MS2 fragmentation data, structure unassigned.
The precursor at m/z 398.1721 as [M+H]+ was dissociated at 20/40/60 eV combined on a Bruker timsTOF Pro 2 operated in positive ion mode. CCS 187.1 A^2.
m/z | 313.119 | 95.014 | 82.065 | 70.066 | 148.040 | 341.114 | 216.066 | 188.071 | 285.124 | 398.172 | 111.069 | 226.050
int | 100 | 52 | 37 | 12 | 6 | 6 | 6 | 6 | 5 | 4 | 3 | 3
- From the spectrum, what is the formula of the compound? C21H23N3O5
- Structure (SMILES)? c1ccc(NC(=O)c2ccco2)cc1OCC(=O)N1CCCC1C(=O)NC1CC1
- Proposed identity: N-cyclopropyl-1-{2-[3-(furan-2-amido)phenoxy]acetyl}pyrrolidine-2-carboxamide
